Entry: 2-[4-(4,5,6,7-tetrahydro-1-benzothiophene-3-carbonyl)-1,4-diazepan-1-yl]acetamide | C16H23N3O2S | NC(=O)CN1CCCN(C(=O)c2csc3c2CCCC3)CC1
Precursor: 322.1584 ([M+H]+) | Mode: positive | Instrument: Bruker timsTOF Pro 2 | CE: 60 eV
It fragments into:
│ Mass │ RelativeIntensity (%) │ Annotation │
│ 77.0385 │ 15 │  │
│ 79.0543 │ 5 │ C6H7+ │
│ 91.0544 │ 16 │  │
│ 93.0700 │ 7 │  │
│ 97.0108 │ 47 │ C5H5S+ │
│ 103.0545 │ 39 │  │
│ 109.0109 │ 7 │ C6H5S+ │
│ 122.0190 │ 8 │ C7H6S+ │
│ 135.0267 │ 19 │ C8H7S+ │
│ 137.0425 │ 58 │ C8H9S+ │
│ 165.0376 │ 100 │ C9H9OS+ │
│ 167.0345 │ 6 │  │
Ion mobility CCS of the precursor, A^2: 177.5
